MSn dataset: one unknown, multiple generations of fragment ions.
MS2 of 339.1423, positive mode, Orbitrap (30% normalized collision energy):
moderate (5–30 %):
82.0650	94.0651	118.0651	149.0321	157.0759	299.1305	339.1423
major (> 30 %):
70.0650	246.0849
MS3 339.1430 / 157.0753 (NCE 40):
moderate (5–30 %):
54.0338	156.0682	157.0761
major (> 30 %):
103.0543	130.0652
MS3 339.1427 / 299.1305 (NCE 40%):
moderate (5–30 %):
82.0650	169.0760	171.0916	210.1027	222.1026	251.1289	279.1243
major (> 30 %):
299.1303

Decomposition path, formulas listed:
C16H18F3N4O+, minus C6H9F3N2O gives C10H9N2+
C16H18F3N4O+, minus F2H2 gives C16H16FN4O+
1. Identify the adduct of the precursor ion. [M+H]+
2. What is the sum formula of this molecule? C16H17F3N4O
3. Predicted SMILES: O=C(Cn1ccc(C(F)(F)F)n1)N1CCC(Nc2ccccc2)C1
